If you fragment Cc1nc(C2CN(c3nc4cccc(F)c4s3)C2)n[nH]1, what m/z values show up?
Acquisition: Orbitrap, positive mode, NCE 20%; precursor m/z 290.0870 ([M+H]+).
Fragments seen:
peak,mass/charge,Abundance,label
1,110.071,23,C5H8N3+
2,122.071,9,C6H8N3+
3,181.023,19,C8H6FN2S+
4,290.087,100,C13H13FN5S+
